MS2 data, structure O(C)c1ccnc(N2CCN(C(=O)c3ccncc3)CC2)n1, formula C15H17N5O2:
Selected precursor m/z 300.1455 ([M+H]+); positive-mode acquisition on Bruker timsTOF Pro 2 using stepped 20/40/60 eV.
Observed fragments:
low [<5%]: [109.040 [C5H5N2O+],257.104 [C13H13N4O2+],282.135 [C15H16N5O+]]
mid [5-30%]: [149.071 [C8H9N2O+],152.082 [C7H10N3O+],193.109 [C9H13N4O+]]
high [>30%]: [78.034 [C5H4N+],106.029 [C6H4NO+],300.146 [C15H18N5O2+]]
Collision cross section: 170.1
